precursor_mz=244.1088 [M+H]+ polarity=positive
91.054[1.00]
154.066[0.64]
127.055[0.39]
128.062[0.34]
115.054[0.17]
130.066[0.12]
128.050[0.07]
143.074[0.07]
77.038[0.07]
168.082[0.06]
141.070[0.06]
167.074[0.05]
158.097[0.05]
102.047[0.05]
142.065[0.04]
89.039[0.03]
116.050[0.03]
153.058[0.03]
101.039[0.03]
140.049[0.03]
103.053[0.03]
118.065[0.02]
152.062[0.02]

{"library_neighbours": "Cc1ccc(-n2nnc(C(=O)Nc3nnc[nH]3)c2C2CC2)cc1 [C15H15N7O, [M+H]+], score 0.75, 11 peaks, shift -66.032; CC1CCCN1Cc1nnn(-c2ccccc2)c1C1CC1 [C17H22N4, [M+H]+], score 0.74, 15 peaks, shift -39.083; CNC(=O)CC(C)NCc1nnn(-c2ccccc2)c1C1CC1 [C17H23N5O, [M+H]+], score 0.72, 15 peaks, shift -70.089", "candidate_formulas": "C13H13N3O2 (+3.1 ppm), C7H15F2N3O4 (-6.3 ppm), C8H19FNO4P (-8.4 ppm); 14 CHNOPSFCl formulas within 10 ppm", "formula": "C13H13N3O2", "fragments": "91.054 C7H7+, 89.039 C7H5+, 77.038 C6H5+", "smiles": "Cc1ccc(-n2nnc(C(=O)O)c2C2CC2)cc1", "instrument": "Bruker timsTOF Pro 2", "collision_energy": "60 eV", "ccs": "154.2"}
